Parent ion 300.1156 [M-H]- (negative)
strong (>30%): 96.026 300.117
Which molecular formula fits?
C16H16FN3O2
Which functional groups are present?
amide, pyridine, aryl fluoride
Annotation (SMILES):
c1cc(C(=O)NC2CCCOC2c2ccncc2)c(F)cn1
Which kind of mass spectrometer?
Bruker timsTOF Pro 2
CE:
20 eV
CCS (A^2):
169.1
